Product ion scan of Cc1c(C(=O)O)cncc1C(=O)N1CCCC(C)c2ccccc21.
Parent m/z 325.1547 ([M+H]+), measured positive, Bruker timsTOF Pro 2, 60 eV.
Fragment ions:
77.0393[4][C6H5+] 90.0343[13][C6H4N+] 92.0500[15][C6H6N+] 106.0655[8][C7H8N+] 108.0449[13][C6H6NO+] 118.0292[100][C7H4NO+] 120.0449[12][C7H6NO+] 120.0811[11][C8H10N+] 123.0322[7][C6H5NO2+] 128.0499[23][C9H6N+] 130.0658[7][C9H8N+] 132.0450[5][C8H6NO+] 136.0397[15][C7H6NO2+] 148.0398[14][C8H6NO2+] 164.0348[14][C8H6NO3+] 166.0504[5][C8H8NO3+]
